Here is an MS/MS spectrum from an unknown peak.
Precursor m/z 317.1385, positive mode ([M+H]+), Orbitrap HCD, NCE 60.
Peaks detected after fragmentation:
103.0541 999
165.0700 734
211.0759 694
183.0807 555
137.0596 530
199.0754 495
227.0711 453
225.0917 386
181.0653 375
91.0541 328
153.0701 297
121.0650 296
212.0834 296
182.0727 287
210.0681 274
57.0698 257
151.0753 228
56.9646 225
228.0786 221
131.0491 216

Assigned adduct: [M+H]+. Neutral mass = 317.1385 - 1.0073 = 316.1312 Da.
Candidate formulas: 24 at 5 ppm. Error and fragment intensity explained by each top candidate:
C18H20O5 +0.5 ppm, 97%
C11H20N6O3S -1.7 ppm, 97%
C12H21N4O4P +3.7 ppm, 94%
Result: C18H20O5 (+0.5 ppm, RDBE 9). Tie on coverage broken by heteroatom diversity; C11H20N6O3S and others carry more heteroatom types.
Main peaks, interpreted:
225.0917 C15H13O2+, loss of C3H8O3
151.0753 C9H11O2+, loss of C9H10O3
137.0596 C8H9O2+, loss of C10H12O3
131.0491 C9H7O+, loss of C9H14O4
121.0650 C8H9O+, loss of C10H12O4
103.0541 C8H7+, loss of C10H14O5
91.0541 C7H7+, loss of C11H14O5; benzyl/tropylium
Which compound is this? Combretastatin A4, C18H20O5, SMILES COc1ccc(C=Cc2cc(OC)c(OC)c(OC)c2)cc1O.
Pathway/superclass/class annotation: Shikimates and Phenylpropanoids > Stilbenoids > Monomeric stilbenes
Occurrence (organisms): Combretum erythrophyllum
